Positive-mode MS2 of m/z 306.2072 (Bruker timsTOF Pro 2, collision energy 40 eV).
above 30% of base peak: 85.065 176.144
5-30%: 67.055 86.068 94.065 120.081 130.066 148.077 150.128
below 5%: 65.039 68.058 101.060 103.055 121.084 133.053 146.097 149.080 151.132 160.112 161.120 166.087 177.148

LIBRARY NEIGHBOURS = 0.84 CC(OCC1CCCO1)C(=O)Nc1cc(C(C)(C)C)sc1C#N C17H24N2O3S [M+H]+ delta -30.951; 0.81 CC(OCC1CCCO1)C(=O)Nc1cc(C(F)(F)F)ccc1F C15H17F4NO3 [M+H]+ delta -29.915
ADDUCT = [M+H]+
FORMULA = C18H27NO3
SMILES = CC(OCC1CCCO1)C(=O)Nc1ccc(C(C)(C)C)cc1
